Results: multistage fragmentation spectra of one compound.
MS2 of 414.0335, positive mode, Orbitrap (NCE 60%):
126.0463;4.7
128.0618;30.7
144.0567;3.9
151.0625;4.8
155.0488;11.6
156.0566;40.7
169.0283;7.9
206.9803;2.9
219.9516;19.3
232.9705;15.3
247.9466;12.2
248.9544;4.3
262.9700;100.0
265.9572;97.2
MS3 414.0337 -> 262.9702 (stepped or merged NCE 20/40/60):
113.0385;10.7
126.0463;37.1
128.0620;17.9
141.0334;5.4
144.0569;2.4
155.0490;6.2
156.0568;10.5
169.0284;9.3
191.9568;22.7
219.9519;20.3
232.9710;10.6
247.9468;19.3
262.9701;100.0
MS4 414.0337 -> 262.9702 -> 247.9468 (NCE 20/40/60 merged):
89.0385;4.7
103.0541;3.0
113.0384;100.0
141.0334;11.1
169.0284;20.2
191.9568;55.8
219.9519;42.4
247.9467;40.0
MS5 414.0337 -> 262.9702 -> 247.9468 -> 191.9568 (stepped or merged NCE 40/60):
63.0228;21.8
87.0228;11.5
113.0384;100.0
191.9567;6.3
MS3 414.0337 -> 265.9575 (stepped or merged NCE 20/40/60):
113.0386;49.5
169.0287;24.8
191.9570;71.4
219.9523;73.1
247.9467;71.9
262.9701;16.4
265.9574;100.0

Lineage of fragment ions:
C20H17BrNO4+ -(C8H9NO2)-> C12H8BrO2+ -(CH3)-> C11H5BrO2+ -(C2O2)-> C9H5Br+
Note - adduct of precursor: [M+H]+. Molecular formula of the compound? C20H16BrNO4. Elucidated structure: COc1c(C(=O)Nc2ccc3c(c2)OCCO3)cc2ccccc2c1Br.
